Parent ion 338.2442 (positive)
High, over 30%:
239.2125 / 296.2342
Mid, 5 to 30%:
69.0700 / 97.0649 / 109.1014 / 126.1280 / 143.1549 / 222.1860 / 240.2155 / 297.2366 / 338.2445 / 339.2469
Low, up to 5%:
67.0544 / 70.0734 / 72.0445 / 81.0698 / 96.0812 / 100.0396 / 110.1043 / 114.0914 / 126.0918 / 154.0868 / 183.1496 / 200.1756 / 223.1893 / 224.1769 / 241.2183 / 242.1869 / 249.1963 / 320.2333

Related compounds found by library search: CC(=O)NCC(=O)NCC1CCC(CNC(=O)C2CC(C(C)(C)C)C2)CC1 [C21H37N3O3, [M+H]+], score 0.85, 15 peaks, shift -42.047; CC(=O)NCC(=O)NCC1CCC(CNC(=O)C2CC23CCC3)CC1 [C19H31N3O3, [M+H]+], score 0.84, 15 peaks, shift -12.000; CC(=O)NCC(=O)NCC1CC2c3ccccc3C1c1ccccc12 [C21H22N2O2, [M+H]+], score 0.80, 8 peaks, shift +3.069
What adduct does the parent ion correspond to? [M+H]+
Which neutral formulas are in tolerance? C18H31N3O3 (+1.1 ppm), C12H32N7O2P (+4.2 ppm), C14H27N9O (+9.1 ppm), C13H29F2N7O (-9.6 ppm); 16 CHNOPSFCl formulas within 10 ppm
Give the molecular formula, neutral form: C18H31N3O3
Neutral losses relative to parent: C2H2O (ketene) to 296.2342
Proposed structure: CC(=O)NCC(=O)NCC1CCC(CNC(=O)C2(C)CCC2)CC1
Library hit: 1-methyl-N-{[(1r,4r)-4-[(2-acetamidoacetamido)methyl]cyclohexyl]methyl}cyclobutane-1-carboxamide
Instrument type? Bruker timsTOF Pro 2
Energy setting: stepped 20/40/60 eV
Collision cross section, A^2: 179.5
